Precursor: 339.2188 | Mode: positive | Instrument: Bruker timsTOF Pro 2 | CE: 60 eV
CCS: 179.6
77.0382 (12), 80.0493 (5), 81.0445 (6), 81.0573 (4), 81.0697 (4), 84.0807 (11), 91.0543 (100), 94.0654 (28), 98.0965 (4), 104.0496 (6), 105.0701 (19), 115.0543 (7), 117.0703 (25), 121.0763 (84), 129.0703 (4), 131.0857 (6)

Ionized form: [M+H]+. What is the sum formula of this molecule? C20H26N4O. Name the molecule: 3-methyl-3-phenyl-N-(4,5,6,7-tetrahydro-1H-indazol-7-yl)piperidine-1-carboxamide. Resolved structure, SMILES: CC1(c2ccccc2)CCCN(C(=O)NC2CCCc3cn[nH]c32)C1.
